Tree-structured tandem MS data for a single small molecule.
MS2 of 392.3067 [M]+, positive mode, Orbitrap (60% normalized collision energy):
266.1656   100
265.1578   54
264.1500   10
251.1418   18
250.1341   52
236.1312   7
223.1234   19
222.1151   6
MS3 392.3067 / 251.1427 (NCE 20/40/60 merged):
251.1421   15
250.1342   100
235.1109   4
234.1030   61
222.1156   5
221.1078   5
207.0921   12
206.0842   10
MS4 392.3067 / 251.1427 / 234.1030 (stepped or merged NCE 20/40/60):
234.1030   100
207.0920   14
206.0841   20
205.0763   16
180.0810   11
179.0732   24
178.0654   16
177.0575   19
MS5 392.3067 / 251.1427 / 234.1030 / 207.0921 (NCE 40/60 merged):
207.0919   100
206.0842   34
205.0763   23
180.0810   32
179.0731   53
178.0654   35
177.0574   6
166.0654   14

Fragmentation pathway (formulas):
C26H38N3+, minus C10H21 gives C16H17N3+, minus CH5 gives C15H12N3+, minus CHN gives C14H11N2+
formula	C26H38N3+
class	Quinolines and derivatives / Benzoquinolines
smiles	CCCCCCCCC[n+]1c2cc(N(C)C)ccc2cc2ccc(N(C)C)cc21
